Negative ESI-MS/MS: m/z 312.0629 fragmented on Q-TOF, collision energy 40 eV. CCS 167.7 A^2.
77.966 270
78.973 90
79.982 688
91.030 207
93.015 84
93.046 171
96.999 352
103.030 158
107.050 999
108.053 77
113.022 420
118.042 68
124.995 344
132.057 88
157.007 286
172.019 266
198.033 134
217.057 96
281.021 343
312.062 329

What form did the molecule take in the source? [M-H]-
Formula: C13H13F2N3O2S
2D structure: CC(Nc1ncccc1S(N)(=O)=O)c1ccc(F)c(F)c1
